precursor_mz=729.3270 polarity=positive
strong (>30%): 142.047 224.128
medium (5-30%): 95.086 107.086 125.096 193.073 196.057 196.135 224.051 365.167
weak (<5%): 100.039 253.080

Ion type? [2M+H]+. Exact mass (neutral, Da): 364.1598. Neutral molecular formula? C19H22F2N2O3. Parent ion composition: C38H45F4N4O6+. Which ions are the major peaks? 365.167 C19H23F2N2O3+, 224.128 C12H18NO3+, 142.047 C7H6F2N+, 107.086 C8H11+, 95.086 C7H11+. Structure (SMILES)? c1(N2CC(C(=O)N3CC(C4CCOCC4)C3)CC2=O)cc(F)cc(F)c1. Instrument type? Bruker timsTOF Pro 2. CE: 60 eV. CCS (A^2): 264.8.
